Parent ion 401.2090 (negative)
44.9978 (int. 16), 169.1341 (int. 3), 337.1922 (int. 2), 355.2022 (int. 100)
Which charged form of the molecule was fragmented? [M+HCOO]-. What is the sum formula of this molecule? C21H28N2O3. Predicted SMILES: CC1(C)CCC(NC(=O)C2CC23CCOc2ccccc23)(C(N)=O)CC1. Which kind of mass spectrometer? Orbitrap ID-X. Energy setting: NCE 20.
